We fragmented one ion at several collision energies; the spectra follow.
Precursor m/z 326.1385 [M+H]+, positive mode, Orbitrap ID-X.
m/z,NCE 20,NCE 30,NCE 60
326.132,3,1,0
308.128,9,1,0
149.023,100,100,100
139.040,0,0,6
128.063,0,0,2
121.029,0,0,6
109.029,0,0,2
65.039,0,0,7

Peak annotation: 149.023 C8H5O3+
Deduce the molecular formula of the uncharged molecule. C19H19NO4
Give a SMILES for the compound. O=C(NCC(O)(c1ccccc1)C1CC1)c1ccc2c(c1)OCO2
